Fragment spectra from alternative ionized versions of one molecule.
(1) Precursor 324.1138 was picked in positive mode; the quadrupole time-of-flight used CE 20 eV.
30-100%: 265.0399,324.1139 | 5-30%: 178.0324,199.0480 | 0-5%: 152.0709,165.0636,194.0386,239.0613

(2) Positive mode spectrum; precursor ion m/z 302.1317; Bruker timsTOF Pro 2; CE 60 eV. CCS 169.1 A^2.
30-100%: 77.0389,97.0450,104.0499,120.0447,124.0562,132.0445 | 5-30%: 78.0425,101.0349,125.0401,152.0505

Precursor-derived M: 301.1246 from 324.1138 as [M+Na]+, 301.1244 from 302.1317 as [M+H]+.
Q: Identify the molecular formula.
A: C13H17F2N3O3
Q: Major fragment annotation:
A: from the [M+Na]+ precursor, 265.0399 C10H8F2N2NaO3+, 239.0613 C9H10F2N2NaO2+, 199.0480 C9H8N2NaO2+
Q: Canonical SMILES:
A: N(CCC)C(=O)NC(=O)CNc1ccccc1OC(F)F
